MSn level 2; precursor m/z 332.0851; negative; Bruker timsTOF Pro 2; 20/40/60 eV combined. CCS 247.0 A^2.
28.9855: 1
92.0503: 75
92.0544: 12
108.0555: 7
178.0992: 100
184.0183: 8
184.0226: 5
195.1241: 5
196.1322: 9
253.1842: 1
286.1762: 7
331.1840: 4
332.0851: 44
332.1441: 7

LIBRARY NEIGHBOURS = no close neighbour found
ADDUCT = [M+Cl]-
FORMULA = C13H19N3O3S
GROUPS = sulfone; urea; pyridine
NAME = 3-(1,1-dioxo-1lambda6-thiolan-3-yl)-3-methyl-1-[(6-methylpyridin-3-yl)methyl]urea
SMILES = Cc1ccc(CNC(=O)N(C)C2CCS(=O)(=O)C2)cn1
